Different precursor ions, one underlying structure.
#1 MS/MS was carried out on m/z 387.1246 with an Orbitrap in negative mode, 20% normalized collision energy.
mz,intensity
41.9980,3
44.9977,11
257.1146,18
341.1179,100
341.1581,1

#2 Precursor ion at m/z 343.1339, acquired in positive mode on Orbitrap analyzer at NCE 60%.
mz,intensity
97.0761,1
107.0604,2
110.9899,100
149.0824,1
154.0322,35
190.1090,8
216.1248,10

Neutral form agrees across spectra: 342.1264 from 387.1246 as [M+HCOO]-; 342.1266 from 343.1339 as [M+H]+.
MolecularFormula: C16H18N6OS
Interpreted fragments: from the [M+HCOO]- precursor, 341.1179 C16H17N6OS-; 257.1146 C12H13N6O-
Name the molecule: N-(2-((6-(3,5-dimethyl-1H-pyrazol-1-yl)pyridazin-3-yl)amino)ethyl)thiophene-2-carboxamide
Give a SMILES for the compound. Cc1cc(C)n(-c2ccc(NCCNC(=O)c3cccs3)nn2)n1
